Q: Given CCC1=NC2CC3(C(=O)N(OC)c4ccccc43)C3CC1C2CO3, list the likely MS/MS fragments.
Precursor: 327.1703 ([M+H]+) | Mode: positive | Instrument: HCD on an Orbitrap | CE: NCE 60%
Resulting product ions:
**Tall (>30%)** 71.0728 [C4H9N+],108.0807 [C7H10N+],224.1077 [C15H14NO+],265.1346 [C17H17N2O+]
**Medium (5-30%)** 80.0493 [C5H6N+],95.0728 [C6H9N+],225.1031,248.1078 [C17H14NO+]
